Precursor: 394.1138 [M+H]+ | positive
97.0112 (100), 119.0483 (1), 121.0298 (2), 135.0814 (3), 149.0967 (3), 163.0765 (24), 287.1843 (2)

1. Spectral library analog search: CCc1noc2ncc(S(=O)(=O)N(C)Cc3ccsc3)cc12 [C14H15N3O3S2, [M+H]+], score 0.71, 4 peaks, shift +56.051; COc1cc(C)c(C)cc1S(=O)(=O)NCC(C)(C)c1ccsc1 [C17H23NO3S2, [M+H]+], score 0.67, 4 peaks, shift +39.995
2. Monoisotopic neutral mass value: 393.1069
3. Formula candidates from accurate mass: C19H23NO4S2 (-0.8 ppm), C10H20ClF3N7O2P (+2.2 ppm), C16H18F3NO7 (+7.6 ppm), C10H17F5N7O2P (-9.2 ppm); 145 CHNOPSFCl formulas within 10 ppm
4. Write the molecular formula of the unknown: C19H23NO4S2
5. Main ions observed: 163.0765 C10H11O2+, 97.0112 C5H5S+
6. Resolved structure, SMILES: CCCOc1ccccc1C(=O)N(Cc1cccs1)C1CCS(=O)(=O)C1
7. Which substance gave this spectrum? N-(1,1-dioxo-1lambda6-thiolan-3-yl)-2-propoxy-N-[(thiophen-2-yl)methyl]benzamide
8. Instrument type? Bruker timsTOF Pro 2
9. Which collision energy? 20 eV
10. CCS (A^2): 187.0
